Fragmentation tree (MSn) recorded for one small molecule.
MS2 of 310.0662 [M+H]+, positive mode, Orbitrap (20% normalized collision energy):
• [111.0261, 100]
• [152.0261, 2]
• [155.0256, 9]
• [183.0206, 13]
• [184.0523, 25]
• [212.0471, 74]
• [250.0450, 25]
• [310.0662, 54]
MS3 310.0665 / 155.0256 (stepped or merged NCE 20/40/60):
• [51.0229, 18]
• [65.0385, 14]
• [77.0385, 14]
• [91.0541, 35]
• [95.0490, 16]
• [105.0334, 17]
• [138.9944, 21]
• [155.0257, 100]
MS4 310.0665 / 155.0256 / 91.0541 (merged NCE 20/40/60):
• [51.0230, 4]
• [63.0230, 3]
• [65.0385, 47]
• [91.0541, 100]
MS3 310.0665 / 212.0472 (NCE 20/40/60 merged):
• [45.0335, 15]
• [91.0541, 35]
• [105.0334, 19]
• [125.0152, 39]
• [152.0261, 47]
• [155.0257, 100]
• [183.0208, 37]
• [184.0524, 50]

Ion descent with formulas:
C15H17ClNO2S+, minus C7H9NOS gives C8H8ClO+, minus CHClO gives C7H7+
C15H17ClNO2S+, minus C5H6S gives C10H11ClNO2+
- What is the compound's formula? C15H16ClNO2S
- Predicted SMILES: COC(=O)C(NCCc1cccs1)c1ccccc1Cl
